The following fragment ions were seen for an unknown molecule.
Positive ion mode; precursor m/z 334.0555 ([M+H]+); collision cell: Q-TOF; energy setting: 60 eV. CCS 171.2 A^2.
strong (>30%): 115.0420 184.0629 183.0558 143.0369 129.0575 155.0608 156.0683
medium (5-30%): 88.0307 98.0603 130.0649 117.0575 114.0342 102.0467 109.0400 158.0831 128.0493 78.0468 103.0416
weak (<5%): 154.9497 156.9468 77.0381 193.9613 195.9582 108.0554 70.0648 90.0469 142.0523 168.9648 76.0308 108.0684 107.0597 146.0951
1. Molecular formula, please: C15H16BrN3O
2. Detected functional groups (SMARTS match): amide; benzene ring; pyrrolidine; pyrazole; aryl bromide
3. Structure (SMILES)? Cc1cc(C(=O)N2CCCC2)nn1-c1ccc(Br)cc1
